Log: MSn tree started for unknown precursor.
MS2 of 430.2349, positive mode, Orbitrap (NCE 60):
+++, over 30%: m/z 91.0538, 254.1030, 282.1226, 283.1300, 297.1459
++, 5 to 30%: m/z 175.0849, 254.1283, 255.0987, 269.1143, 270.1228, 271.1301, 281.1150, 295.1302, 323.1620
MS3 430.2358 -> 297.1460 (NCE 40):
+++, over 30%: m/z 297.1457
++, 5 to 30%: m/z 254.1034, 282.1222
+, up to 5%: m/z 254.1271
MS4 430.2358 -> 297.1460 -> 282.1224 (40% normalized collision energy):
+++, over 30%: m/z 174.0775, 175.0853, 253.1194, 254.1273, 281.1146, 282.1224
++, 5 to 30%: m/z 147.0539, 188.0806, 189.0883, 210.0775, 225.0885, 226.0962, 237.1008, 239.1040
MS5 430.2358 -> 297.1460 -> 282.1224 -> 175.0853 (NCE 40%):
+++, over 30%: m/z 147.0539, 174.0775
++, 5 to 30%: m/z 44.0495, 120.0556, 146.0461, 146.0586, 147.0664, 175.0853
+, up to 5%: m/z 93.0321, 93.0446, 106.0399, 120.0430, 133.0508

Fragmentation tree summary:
C24H28N7O+ -(C9H11N)-> C15H17N6O+ -(CH3)-> C14H14N6O+ -(C6H5NO)-> C8H9N5+
Adduct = [M+H]+
Formula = C24H27N7O
Smiles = C1CN(Cc2ccccc2)CCN1c1nc(Nc2ccc(OC)cc2)c2cnn(C)c2n1
